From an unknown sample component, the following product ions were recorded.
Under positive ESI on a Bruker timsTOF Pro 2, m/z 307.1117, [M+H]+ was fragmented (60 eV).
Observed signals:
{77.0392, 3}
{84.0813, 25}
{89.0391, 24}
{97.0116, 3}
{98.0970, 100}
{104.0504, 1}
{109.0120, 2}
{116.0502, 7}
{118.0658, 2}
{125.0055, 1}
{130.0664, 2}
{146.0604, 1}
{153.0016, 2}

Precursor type [M+H]+; M(neutral) = 307.1117 - 1.0073 = 306.1044 Da.
52 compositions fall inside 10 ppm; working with C15H18N2O3S (+2.0 ppm; RDBE 8).
Peak-by-peak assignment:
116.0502 C8H6N+, loss of C7H13NO3S
98.0970 C6H12N+, loss of C9H7NO3S
84.0813 C5H10N+, loss of C10H9NO3S; tetrahydropyridinium (piperidine type)
Hence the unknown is CC1CCN(S(=O)(=O)c2ccccc2-c2ccno2)CC1, corresponding to C15H18N2O3S.
